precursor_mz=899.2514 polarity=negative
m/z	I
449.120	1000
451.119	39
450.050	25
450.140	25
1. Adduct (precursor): [2M-H]-
2. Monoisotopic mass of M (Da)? 450.1283
3. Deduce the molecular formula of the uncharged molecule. C21H26N2O5S2
4. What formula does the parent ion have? C42H51N4O10S4-
5. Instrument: Bruker timsTOF Pro 2
6. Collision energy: 20 eV
7. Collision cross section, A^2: 286.6
